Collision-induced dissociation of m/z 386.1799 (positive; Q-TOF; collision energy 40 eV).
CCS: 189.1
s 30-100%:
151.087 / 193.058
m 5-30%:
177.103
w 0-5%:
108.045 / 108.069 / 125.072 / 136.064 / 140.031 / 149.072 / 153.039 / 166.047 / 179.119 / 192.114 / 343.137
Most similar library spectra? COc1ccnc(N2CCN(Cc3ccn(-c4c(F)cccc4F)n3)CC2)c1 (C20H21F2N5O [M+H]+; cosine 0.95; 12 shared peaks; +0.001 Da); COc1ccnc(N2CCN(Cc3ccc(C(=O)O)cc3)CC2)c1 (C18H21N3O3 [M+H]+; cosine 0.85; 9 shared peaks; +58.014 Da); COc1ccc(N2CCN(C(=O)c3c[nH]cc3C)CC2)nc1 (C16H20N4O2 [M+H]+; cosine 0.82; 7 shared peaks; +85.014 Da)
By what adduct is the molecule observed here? [M+H]+
Composition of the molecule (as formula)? C20H21F2N5O
Major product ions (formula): 193.058 C10H7F2N2+; 177.103 C10H13N2O+; 151.087 C8H11N2O+
Substructures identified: methoxy, tertiary amine, benzene ring, pyridine, piperazine, pyrazole, aryl fluoride
Candidate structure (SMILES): COc1ccnc(N2CCN(Cc3ccn(-c4ccc(F)cc4F)n3)CC2)c1
